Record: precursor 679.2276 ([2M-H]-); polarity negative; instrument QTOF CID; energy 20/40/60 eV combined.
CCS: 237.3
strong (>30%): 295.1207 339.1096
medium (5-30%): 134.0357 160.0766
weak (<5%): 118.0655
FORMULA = C17H16N4O4
SMILES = C(=O)(O)Cc1cccc(NC(=O)CCn2nc3ccccn3c2=O)c1
NAME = 2-[3-(3-{3-oxo-2H,3H-[1,2,4]triazolo[4,3-a]pyridin-2-yl}propanamido)phenyl]acetic acid
